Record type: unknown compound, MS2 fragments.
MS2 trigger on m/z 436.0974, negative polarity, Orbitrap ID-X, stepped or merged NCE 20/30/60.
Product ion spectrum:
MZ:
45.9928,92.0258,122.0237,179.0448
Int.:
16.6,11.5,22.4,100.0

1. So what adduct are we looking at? [M+HCOO]-
2. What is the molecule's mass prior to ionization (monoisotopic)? 391.0991
3. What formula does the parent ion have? C22H18N3O5S-
4. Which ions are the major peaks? 45.9928 NO2-
5. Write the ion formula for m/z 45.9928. NO2-
6. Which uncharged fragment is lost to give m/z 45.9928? C22H18N2O3S
7. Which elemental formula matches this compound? C21H17N3O3S
8. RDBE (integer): 15
9. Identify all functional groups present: amide; nitro; benzene ring; indole; thiophene
10. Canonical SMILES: CN(C(=O)c1cccc([N+](=O)[O-])c1)C(c1cccs1)c1c[nH]c2ccccc12
